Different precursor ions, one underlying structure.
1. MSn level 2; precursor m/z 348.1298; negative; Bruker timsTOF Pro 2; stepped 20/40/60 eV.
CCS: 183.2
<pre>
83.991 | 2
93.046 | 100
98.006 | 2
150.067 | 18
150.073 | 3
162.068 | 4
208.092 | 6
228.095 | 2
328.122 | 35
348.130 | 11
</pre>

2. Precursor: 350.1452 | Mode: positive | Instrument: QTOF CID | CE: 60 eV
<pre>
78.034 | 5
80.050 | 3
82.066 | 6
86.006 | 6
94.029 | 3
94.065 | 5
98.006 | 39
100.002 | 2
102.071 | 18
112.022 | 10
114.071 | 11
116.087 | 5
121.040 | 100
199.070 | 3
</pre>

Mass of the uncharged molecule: 349.1371 from 348.1298 as [M-H]-; 349.1379 from 350.1452 as [M+H]+.
Which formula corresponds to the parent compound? C16H20FN5OS
Fragmentation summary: from the [M-H]- precursor, 328.122 C16H18N5OS-, 208.092 C10H14N3S-, 162.068 C8H8N3O-, 150.067 C7H8N3O-
Annotated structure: CN(CC1CC(F)CN1Cc1nccs1)C(=O)Nc1cccnc1
